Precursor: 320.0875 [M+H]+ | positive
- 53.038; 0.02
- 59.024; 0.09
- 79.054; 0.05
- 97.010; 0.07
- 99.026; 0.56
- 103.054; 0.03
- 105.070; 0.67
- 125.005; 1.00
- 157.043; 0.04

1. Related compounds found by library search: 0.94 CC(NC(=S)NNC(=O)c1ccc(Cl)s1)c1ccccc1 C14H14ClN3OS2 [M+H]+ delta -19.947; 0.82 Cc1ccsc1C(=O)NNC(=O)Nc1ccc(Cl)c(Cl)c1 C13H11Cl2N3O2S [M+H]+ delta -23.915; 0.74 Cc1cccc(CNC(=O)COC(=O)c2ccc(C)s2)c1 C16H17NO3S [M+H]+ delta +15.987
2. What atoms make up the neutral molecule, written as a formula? C15H17N3OS2
3. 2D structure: Cc1cc(C(=O)NNC(=S)NC(C)c2ccccc2)cs1
4. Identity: 2-[(5-methyl-3-thienyl)carbonyl]-N-(1-phenylethyl)hydrazinecarbothioamide
5. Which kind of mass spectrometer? Orbitrap ID-X
6. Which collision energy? NCE 60
